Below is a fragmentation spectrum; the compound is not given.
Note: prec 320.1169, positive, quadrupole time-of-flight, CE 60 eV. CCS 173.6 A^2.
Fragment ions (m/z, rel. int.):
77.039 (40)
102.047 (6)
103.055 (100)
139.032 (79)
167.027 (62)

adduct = [M+H]+
formula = C16H18ClN3O2
smiles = Cc1noc(C2CCN(C(=O)c3cc(C)c(C)cc3Cl)C2)n1
